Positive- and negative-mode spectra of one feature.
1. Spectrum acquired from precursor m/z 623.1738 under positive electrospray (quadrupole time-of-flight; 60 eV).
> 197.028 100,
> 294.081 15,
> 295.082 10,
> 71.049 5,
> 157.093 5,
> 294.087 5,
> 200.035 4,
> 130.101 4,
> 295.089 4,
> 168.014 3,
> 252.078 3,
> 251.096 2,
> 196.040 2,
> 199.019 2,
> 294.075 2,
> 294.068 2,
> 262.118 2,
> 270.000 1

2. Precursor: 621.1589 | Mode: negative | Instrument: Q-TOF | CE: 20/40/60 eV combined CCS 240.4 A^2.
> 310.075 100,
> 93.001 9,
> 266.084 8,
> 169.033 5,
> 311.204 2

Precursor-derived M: 311.0833 from 623.1738 as [2M+H]+; 311.0831 from 621.1589 as [2M-H]-.
{"formula": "C14H17NO5S", "fragments": "from the [2M-H]- precursor, 310.075 C14H16NO5S-; 266.084 C13H16NO3S-; 169.033 C8H9O2S-; 93.001 C2H5O2S-", "smiles": "CCS(=O)(=O)c1cccc(C(=O)NC2CC(C(=O)O)C2)c1"}
